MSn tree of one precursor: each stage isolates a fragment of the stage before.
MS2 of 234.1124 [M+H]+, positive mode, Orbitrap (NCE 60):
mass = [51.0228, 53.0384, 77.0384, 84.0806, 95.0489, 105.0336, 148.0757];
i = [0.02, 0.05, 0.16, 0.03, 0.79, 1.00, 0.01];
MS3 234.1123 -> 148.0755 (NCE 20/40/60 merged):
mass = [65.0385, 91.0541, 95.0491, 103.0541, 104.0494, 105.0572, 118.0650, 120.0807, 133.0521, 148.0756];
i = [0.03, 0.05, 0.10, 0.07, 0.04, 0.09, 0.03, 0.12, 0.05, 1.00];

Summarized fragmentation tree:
C13H16NO3+ -(C4H6O2)-> C9H10NO+
{"formula": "C13H15NO3", "smiles": "O=C(O)C1CCCN(C(=O)c2ccccc2)C1"}
